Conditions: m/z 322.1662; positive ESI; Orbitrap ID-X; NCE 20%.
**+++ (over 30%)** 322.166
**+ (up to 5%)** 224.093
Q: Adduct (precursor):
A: [M+H]+
Q: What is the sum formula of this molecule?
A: C18H19N5O
Q: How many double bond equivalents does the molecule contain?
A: 12
Q: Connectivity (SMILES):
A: c1ccc(-c2cc(N3CCC4(CCO4)CC3)n3ncnc3n2)cc1
Q: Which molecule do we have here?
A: 7-{5-phenyl-[1,2,4]triazolo[1,5-a]pyrimidin-7-yl}-1-oxa-7-azaspiro[3.5]nonane
